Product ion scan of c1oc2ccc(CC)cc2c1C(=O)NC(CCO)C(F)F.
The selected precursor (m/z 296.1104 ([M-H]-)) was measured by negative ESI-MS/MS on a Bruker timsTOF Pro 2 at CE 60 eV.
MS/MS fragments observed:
129.0711: 4 "C10H9-", 130.0429: 100 "C9H6O-", 145.0659: 22 "C10H9O-", 155.0382: 2 "C10H5NO-", 157.0651: 4 "C11H9O-", 170.0607: 21 "C11H8NO-", 171.0816: 3
